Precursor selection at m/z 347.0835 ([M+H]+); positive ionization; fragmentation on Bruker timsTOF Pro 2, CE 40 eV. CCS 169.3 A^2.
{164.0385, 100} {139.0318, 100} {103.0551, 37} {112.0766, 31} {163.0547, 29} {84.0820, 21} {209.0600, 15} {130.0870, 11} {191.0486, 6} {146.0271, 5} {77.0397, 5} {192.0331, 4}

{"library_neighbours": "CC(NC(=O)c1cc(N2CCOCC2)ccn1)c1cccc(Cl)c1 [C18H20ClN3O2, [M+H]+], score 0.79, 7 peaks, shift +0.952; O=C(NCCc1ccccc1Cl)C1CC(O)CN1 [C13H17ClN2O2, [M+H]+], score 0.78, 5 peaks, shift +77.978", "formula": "C14H19ClN2O4S", "fragments": "164.0385 C5H10NO3S+; 130.0870 C6H12NO2+; 112.0766 C6H10NO+; 103.0551 C8H7+; 84.0820 C5H10N+", "smiles": "CC(NS(=O)(=O)N1CCC(C(=O)O)CC1)c1cccc(Cl)c1"}
